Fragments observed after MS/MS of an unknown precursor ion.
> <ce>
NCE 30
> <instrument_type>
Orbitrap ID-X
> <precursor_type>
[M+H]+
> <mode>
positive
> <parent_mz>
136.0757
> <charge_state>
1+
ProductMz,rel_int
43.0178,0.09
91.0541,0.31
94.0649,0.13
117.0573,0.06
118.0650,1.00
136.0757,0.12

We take [M+H]+, so the intact neutral weighs 136.0757 - 1.0073 = 135.0684 Da.
Within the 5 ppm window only C8H9NO is returned (error +0.1 ppm, RDBE 5).
Annotated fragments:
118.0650 C8H8N+, loss of water (H2O)
117.0573 C8H7N+, loss of H3O
94.0649 C6H8N+, loss of C2H2O
91.0541 C7H7+, loss of CH3NO
43.0178 C2H3O+, loss of C6H7N
Identification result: 2'-Aminoacetophenone (C8H9NO) with SMILES CC(=O)c1ccccc1N.
